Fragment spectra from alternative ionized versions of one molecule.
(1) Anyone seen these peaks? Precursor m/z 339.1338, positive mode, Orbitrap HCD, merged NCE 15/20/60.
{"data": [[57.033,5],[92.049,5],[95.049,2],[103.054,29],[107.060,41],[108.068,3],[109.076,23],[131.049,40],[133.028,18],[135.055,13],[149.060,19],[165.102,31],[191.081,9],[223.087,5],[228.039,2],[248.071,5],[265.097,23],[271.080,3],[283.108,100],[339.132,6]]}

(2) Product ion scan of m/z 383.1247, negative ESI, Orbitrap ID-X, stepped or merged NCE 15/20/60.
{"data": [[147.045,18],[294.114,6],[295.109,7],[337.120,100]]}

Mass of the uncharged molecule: 338.1265 from 339.1338 as [M+H]+; 338.1265 from 383.1247 as [M+HCOO]-.
Q: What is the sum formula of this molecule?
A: C19H18N2O4
Q: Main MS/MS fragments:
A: from the [M+H]+ precursor, 283.108 C16H15N2O3+, 165.102 C9H13N2O+, 131.049 C9H7O+, 107.060 C6H7N2+, 103.054 C8H7+
Q: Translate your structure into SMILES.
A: CCC(=O)Nc1ccc(NC(=O)CC2OC(=O)c3ccccc32)cc1
